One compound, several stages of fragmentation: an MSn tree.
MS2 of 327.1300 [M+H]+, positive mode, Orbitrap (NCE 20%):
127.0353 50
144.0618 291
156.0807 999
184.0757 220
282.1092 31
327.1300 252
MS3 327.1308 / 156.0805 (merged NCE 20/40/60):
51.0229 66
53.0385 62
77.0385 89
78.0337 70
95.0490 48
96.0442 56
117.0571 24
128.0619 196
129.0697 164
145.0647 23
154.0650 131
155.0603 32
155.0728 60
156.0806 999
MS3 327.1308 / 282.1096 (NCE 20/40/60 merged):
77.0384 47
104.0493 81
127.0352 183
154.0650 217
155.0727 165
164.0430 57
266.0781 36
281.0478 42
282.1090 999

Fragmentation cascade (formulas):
C19H17F2N2O+, minus C8H7F2NO gives C11H10N+
C19H17F2N2O+, minus CH3NO gives C18H14F2N+
Q: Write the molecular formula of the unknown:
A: C19H16F2N2O
Q: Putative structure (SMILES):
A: O=C(Cc1cccn1-c1ccccc1)NCc1cc(F)ccc1F
Q: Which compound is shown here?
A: N-[(2,5-DIFLUOROPHENYL)METHYL]-2-(1-PHENYL-1H-PYRROL-2-YL)ACETAMIDE
